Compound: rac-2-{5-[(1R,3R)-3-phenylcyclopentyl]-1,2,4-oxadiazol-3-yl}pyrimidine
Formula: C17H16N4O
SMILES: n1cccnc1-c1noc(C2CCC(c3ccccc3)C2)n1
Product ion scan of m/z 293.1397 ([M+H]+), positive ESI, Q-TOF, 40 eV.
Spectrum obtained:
91.055:100 [C7H7+] 145.102:6 [C11H13+] 117.071:3 [C9H9+] 121.052:3 [C5H5N4+] 122.036:3
128.063:3 [C10H8+]
CCS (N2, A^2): 177.0
